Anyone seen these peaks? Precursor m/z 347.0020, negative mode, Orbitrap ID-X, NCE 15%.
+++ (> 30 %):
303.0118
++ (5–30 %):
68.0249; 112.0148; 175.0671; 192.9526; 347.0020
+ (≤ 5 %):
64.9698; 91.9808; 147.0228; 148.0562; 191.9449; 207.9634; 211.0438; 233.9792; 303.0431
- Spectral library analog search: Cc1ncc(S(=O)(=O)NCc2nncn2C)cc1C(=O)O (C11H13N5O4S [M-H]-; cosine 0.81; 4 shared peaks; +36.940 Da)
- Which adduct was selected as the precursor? [M-H]-
- Formula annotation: C11H10ClFN4O4S
- Calculate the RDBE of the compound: 8
- Assigned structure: C(Cn1cc(C(=O)O)nn1)NS(=O)(=O)c1ccc(F)c(Cl)c1
